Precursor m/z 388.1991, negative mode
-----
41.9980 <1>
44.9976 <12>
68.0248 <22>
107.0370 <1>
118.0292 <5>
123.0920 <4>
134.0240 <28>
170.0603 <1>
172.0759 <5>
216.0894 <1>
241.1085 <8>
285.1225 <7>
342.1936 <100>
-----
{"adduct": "[M+HCOO]-", "candidate_formulas": "C18H25N5O2 (+0.2 ppm), C14H30FNO7 (+0.8 ppm), C15H29ClF3N3 (+2.0 ppm), C13H25F4N5O (+4.0 ppm), C16H30N3O3P (-4.6 ppm); 15 CHNOPSFCl formulas within 5 ppm", "formula": "C18H25N5O2", "precursor_ion": "C19H26N5O4-", "fragments": "342.1936 C18H24N5O2-; 241.1085 C13H13N4O-; 68.0248 C2H2N3-", "smiles": "CCCCOc1ccc(NC(=O)N2CCC(n3ccnn3)CC2)cc1", "instrument": "Orbitrap ID-X", "collision_energy": "stepped or merged NCE 15/20/60"}
